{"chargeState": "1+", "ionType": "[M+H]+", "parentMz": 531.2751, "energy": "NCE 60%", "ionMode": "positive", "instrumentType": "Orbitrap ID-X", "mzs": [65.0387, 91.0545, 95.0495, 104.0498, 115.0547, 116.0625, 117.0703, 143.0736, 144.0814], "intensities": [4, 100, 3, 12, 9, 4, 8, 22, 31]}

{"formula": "C30H30N10", "fragments": "91.0545 C7H7+", "rdbe": "21", "groups": "tertiary amine; benzene ring", "smiles": "c1ccc(Cn2cc(CN(Cc3cn(Cc4ccccc4)nn3)Cc3cn(Cc4ccccc4)nn3)nn2)cc1"}
